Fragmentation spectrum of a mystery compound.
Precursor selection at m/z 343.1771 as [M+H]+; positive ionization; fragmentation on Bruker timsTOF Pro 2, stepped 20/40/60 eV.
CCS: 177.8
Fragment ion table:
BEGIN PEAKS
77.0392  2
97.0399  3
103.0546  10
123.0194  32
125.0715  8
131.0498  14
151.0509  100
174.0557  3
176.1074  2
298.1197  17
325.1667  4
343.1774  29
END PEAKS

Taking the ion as [M+H]+, the neutral mass is 343.1771 - 1.0073 = 342.1698 Da.
At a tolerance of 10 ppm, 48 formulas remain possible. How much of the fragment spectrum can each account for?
C18H22N4O3 +1.8 ppm, 100%
C12H23N8O2P +4.9 ppm, 91%
C11H19FN10O2 +6.4 ppm, 89%
The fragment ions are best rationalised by C18H22N4O3 (delta +1.8 ppm, RDBE 10).
Proposed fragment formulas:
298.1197 C16H16N3O3+, loss of dimethylamine or ethylamine (C2H7N)
151.0509 C7H7N2O2+, loss of C11H16N2O
131.0498 C9H7O+, loss of C9H16N4O2
123.0194 C5H3N2O2+, loss of C13H20N2O
103.0546 C8H7+, loss of C10H16N4O3
Observed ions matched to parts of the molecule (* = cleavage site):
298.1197 *C(=O)c1cccc(CCNC(=O)c2cnn3c2OCCC3)c1
151.0509 *C(=O)c1cnn2c1OCCC2
131.0498 *CCc1cccc(C(*)=O)c1
103.0546 *CCc1cccc(*)c1
Our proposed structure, CN(C)C(=O)c1cccc(CCNC(=O)c2cnn3c2OCCC3)c1, matches the formula C18H22N4O3.
